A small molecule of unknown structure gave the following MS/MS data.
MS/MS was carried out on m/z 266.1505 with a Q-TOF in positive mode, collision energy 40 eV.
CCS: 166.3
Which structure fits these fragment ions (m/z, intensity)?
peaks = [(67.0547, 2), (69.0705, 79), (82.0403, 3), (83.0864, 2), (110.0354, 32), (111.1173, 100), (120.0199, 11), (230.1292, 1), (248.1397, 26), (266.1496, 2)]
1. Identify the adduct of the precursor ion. [M+H]+
2. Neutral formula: C13H19N3O3
3. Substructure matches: carboxylic acid; amide; pyrazole
4. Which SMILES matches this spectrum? CC1(C(=O)Nc2cc(C(=O)O)[nH]n2)CCCCCC1
